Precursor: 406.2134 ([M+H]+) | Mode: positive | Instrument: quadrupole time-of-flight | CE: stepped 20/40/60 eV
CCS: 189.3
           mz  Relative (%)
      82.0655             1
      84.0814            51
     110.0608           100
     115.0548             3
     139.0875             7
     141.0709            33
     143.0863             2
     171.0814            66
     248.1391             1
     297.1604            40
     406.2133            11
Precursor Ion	C24H28N3O3+
Formula	C24H27N3O3
Groups	methoxy; urea; benzene ring; pyridine; piperidine
Smiles	COc1ccc2ccccc2c1CNC(=O)N1CCC(Oc2ccncc2C)CC1
Name	N-[(2-methoxynaphthalen-1-yl)methyl]-4-[(3-methylpyridin-4-yl)oxy]piperidine-1-carboxamide
